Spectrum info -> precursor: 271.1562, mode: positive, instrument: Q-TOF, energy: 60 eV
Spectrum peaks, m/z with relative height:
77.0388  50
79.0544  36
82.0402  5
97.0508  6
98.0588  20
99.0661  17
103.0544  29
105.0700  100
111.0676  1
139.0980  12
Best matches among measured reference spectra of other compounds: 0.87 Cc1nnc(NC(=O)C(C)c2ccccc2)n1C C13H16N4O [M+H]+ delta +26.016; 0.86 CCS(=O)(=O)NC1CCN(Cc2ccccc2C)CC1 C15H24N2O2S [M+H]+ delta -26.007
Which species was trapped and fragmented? [M+H]+
Provide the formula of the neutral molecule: C15H18N4O
Telltale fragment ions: 77.0388 = phenyl
Annotation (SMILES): Cc1ccc(CC(=O)Nc2nnc(C)n2C2CC2)cc1
